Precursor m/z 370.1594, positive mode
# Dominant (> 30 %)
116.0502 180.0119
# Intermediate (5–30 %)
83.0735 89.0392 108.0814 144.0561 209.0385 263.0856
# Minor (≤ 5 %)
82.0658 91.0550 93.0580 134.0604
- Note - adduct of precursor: [M+H]+
- neutral_monoisotopic_mass: 369.1511
- Which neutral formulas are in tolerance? C20H23N3O2S (+2.8 ppm), C16H23N3O7 (-4.0 ppm), C12H27N5O4S2 (+4.5 ppm), C14H26Cl2FN5O (+6.2 ppm), C11H24ClF4N5O2 (-9.1 ppm); 75 CHNOPSFCl formulas within 10 ppm
- Elemental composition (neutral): C20H23N3O2S
- Total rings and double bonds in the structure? 11
- Give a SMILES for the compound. Cc1cccc(NC2CCN(S(=O)(=O)c3ccc(C#N)c(C)c3)CC2)c1
- Identity: 2-methyl-4-({4-[(3-methylphenyl)amino]piperidin-1-yl}sulfonyl)benzonitrile
- MS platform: Bruker timsTOF Pro 2
- Collision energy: 40 eV
- Collision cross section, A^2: 194.2
